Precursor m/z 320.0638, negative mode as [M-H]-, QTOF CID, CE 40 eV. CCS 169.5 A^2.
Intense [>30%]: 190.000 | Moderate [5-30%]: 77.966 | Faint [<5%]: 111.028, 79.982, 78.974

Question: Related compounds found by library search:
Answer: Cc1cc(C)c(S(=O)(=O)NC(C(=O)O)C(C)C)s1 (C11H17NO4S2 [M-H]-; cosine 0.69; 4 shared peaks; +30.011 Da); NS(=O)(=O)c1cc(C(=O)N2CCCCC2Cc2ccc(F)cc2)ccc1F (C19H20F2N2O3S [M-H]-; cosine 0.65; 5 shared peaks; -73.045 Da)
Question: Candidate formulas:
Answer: C12H19NO5S2 (+1.9 ppm), C10H16N3O7P (-4.7 ppm), C10H10F3N5O4 (+8.1 ppm), C7H15Cl2F2N7O (+8.6 ppm); 74 CHNOPSFCl formulas within 10 ppm
Question: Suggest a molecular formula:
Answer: C12H19NO5S2
Question: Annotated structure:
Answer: COCC(C)(CC(=O)O)NS(=O)(=O)c1sc(C)cc1C
